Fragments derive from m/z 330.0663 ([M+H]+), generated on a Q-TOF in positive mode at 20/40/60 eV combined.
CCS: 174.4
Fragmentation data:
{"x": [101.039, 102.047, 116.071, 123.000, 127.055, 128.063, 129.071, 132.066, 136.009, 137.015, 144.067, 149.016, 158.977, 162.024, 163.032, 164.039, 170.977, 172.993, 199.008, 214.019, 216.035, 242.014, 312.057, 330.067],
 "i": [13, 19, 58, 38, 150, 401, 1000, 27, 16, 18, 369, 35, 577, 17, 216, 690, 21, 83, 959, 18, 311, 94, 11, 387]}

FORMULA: C15H17Cl2NO3
SMILES: O=C(NCC1CC1c1ccc(Cl)cc1Cl)C1(O)CCOC1
